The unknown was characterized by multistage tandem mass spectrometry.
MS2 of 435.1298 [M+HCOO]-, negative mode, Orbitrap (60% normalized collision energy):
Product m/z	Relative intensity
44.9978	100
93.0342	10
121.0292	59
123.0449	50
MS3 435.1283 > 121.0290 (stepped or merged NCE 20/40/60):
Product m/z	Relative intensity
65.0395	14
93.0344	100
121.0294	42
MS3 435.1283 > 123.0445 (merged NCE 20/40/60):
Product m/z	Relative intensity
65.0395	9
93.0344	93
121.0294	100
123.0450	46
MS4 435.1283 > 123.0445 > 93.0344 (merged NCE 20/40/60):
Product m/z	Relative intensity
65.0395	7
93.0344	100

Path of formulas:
C21H23O10- -(C14H18O8)-> C7H5O2-
C21H23O10- -(C14H16O8)-> C7H7O2- -(CH2O)-> C6H5O-
Elemental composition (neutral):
C20H22O8
Give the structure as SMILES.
O=C(OCC1OC(Oc2ccccc2CO)C(O)C(O)C1O)c1ccccc1
What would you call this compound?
Populin
Where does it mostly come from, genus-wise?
Populus
